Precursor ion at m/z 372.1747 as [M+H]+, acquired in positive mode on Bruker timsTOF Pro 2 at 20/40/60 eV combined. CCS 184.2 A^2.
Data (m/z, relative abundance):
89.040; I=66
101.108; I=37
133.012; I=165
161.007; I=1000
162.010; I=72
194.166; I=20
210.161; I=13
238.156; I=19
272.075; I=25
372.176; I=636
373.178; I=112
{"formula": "C20H25N3O2S", "smiles": "CN1CCN(C(=O)C2CCN(C(=O)c3csc4ccccc34)CC2)CC1", "name": "1-[1-(1-benzothiophene-3-carbonyl)piperidine-4-carbonyl]-4-methylpiperazine"}
